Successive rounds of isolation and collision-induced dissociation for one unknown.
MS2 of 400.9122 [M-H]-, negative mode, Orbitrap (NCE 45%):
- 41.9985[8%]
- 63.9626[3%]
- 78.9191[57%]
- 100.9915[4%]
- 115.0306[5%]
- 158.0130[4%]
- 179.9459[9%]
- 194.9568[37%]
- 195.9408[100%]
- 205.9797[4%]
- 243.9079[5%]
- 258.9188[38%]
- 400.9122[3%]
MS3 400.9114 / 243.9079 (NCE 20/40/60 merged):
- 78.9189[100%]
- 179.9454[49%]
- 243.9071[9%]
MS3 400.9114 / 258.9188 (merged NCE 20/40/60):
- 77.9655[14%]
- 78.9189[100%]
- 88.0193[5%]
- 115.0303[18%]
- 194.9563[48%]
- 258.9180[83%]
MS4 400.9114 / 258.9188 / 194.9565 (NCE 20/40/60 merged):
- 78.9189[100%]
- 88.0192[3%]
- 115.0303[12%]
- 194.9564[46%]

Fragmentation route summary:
C12H7BrClN4O3S-, minus C5H4ClN3O gives C7H3BrNO2S-
C12H7BrClN4O3S-, minus C5H3ClN2O gives C7H4BrN2O2S-
Which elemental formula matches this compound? C12H8BrClN4O3S
2D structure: N#Cc1cc(Br)cc(S(=O)(=O)NC(=O)Cn2cc(Cl)cn2)c1
